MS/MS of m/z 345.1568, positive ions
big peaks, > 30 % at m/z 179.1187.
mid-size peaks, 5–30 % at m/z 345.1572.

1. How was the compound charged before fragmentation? [M+H]+
2. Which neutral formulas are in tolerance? C14H21FN4O5 (-0.2 ppm), C15H25N2O5P (-1.7 ppm), C17H20N4O4 (+3.1 ppm), C11H25ClN4O6 (+9.5 ppm); 61 CHNOPSFCl formulas within 10 ppm
3. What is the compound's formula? C17H20N4O4
4. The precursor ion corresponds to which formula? C17H21N4O4+
5. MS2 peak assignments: 179.1187 C10H15N2O+
6. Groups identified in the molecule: carboxylic acid, amide, methoxy, pyridine, pyrazole
7. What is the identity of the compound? 5-{[2-(2-methoxyethyl)-4,5,6,7-tetrahydro-2H-indazol-7-yl]carbamoyl}pyridine-3-carboxylic acid
8. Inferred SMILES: COCCn1cc2c(n1)C(NC(=O)c1cncc(C(=O)O)c1)CCC2
9. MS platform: Bruker timsTOF Pro 2
10. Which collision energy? 20 eV
